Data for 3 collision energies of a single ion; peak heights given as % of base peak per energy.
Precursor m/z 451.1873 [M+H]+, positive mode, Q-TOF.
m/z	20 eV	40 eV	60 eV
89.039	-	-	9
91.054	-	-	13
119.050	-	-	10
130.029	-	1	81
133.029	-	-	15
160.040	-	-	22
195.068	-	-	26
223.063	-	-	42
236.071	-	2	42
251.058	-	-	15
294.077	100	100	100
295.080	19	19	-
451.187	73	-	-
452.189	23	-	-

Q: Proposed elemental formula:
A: C25H26N2O6
Q: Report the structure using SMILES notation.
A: CCOC(=O)C1CCCN(C(=O)c2cc(CN3C(=O)c4ccccc4C3=O)ccc2OC)C1
